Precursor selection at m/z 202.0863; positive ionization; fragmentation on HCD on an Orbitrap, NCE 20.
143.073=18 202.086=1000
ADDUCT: [M+H]+
FORMULA: C12H11NO2
SMILES: c1ccc2cncc(CCC(=O)O)c2c1
